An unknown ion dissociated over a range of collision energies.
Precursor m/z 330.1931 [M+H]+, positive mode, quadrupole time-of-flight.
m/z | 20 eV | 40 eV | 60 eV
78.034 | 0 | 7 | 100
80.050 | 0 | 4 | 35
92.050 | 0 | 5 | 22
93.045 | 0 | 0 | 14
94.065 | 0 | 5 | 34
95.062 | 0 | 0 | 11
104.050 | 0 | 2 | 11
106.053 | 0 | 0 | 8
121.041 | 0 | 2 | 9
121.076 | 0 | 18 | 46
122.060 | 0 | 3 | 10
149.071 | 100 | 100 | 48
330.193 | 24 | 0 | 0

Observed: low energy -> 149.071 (C8H9N2O+) base peak; high energy -> 78.034 (C5H4N+) base peak.
fragments	149.071 C8H9N2O+, 121.076 C7H9N2+, 104.050 C7H6N+, 95.062 C5H7N2+, 93.045 C5H5N2+, 92.050 C6H6N+, 80.050 C5H6N+, 78.034 C5H4N+
formula	C17H23N5O2
smiles	Cc1cc(CN2CCN(C(=O)c3cccnc3N(C)C)CC2)on1
name	N,N-dimethyl-3-{4-[(3-methyl-1,2-oxazol-5-yl)methyl]piperazine-1-carbonyl}pyridin-2-amine
